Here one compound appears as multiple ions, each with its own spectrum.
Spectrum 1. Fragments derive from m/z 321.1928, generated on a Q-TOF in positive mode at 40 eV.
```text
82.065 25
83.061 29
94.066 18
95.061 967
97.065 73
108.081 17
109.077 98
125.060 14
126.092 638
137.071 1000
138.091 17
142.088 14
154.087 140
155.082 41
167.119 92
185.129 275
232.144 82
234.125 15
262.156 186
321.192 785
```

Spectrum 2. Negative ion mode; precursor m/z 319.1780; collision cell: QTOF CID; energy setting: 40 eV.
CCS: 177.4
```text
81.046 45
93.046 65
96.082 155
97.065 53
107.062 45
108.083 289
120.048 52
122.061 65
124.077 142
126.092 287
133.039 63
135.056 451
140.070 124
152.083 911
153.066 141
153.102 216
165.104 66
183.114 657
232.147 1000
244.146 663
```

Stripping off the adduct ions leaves 320.1855 from 321.1928 as [M+H]+; 320.1853 from 319.1780 as [M-H]-.
formula	C16H24N4O3
fragments	from the [M-H]- precursor, 244.146 C14H18N3O-, 232.147 C13H18N3O-, 183.114 C9H15N2O2-, 152.083 C7H10N3O-, 135.056 C7H7N2O-
name	(3aR,7aR)-N-methyl-2-[3-(1-methyl-1H-imidazol-5-yl)propanoyl]-octahydropyrano[3,4-c]pyrrole-7a-carboxamide
smiles	CNC(=O)C12CCOCC1CN(C(=O)CCc1cncn1C)C2
